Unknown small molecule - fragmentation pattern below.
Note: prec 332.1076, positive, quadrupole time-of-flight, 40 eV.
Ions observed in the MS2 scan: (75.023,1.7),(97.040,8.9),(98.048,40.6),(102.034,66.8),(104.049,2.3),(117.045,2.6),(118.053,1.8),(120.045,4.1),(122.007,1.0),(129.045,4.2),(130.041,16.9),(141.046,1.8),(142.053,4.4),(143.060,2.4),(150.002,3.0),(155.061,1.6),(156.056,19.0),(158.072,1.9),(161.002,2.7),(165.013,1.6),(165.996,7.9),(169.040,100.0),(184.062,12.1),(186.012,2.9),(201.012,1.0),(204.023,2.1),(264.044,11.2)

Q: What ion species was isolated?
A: [M+H]+
Q: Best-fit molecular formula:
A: C16H17N3O3S
Q: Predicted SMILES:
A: Cc1cc(N(CC2CCC2)S(=O)(=O)c2cccc(C#N)c2)no1
